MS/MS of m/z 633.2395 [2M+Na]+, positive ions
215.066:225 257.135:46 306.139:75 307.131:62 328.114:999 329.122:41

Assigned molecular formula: C16H19NO5
Instrument: Bruker timsTOF Pro 2
Collision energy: 20/40/60 eV combined
